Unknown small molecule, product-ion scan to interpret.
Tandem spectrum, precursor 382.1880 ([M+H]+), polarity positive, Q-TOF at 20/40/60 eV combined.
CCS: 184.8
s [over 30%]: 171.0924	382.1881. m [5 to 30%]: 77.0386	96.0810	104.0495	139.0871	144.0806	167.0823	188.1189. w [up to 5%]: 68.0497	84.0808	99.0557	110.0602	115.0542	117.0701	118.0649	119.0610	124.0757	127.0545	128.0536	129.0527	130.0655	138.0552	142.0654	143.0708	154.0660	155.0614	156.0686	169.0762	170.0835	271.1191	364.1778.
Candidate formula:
C20H23N5O3
Record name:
2-(4-cyclopropyl-4-methyl-2,5-dioxoimidazolidin-1-yl)-N-[2-(1-phenyl-1H-pyrazol-4-yl)ethyl]acetamide
Structural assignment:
CC1(C2CC2)NC(=O)N(CC(=O)NCCc2cnn(-c3ccccc3)c2)C1=O
